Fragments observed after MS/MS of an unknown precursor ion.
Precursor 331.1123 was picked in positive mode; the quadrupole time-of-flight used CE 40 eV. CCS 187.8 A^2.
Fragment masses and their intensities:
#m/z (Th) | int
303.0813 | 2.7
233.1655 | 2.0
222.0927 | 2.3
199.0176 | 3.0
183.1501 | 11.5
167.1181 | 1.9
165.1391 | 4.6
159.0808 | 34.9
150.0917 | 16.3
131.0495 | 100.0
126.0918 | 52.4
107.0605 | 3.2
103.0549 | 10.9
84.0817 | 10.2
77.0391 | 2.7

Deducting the [M+H]+ adduct from the precursor gives 331.1123 - 1.0073 = 330.1050 Da.
10 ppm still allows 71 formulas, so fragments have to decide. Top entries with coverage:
C14H19FN2O4S +0.2 ppm, 95%
C13H17F2N4O2P -2.1 ppm, 89%
C14H17ClF2N4O -2.6 ppm, 89%
C17H18N2O3S +3.7 ppm, 95%
C13H18N2O8 -3.9 ppm, 92%
Coverage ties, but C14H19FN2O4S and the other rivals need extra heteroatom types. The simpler C17H18N2O3S is right (+3.7 ppm; RDBE 10).
Fragment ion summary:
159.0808 C11H11O+, loss of C6H8N2O2S
131.0495 C9H7O+, loss of C8H12N2O2S
103.0549 C8H7+, loss of C9H12N2O3S
These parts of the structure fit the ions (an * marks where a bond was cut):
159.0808 *C(=O)c1ccc(C2CCC2)cc1
Annotation: NS(=O)(=O)c1ccc(NC(=O)c2ccc(C3CCC3)cc2)cc1, C17H18N2O3S
